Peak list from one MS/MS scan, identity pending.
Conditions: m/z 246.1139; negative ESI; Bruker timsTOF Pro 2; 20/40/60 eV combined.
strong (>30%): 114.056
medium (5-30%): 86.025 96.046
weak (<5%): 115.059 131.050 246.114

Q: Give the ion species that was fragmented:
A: [M-H]-
Q: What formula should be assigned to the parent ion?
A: C14H16NO3-
Q: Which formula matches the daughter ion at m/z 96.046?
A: C5H6NO-
Q: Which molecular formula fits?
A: C14H17NO3
Q: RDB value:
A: 7
Q: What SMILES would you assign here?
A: O=C(O)C1(NC(=O)Cc2ccc(C)cc2)CCC1
